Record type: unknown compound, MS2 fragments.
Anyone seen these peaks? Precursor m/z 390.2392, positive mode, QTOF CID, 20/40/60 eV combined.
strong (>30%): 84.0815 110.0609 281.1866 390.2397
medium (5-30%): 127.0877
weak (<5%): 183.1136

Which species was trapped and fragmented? [M+H]+. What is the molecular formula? C21H31N3O4. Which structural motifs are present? urea; pyridine; piperidine. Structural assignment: Cc1cnccc1OC1CCN(C(=O)NC2CCOC3(CCOCC3)C2)CC1.
